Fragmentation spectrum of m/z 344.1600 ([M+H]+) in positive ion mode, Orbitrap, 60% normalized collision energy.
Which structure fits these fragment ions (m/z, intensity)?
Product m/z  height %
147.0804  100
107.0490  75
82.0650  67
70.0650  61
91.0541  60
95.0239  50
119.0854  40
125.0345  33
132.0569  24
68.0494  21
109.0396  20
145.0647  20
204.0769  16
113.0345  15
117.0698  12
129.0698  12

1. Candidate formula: C18H21N3O4
2. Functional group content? carboxylic acid; amide; benzene ring; pyrrolidine; pyrazole
3. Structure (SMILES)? CCOc1ccc(C2CCCN2C(=O)Cn2ccc(C(=O)O)n2)cc1
